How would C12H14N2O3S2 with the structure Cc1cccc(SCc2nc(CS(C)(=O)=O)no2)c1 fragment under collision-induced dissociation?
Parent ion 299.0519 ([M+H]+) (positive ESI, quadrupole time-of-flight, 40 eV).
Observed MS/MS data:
91.0545	35	C7H7+
93.0703	15	C7H9+
97.0400	30	C4H5N2O+
119.0497	8
120.0114	8
123.0266	9	C7H7S+
124.0346	12	C7H8S+
125.0420	16	C7H9S+
135.0263	18	C8H7S+
137.0424	100	C8H9S+
139.0406	8
176.0256	10	C5H8N2O3S+
CCS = 160.7
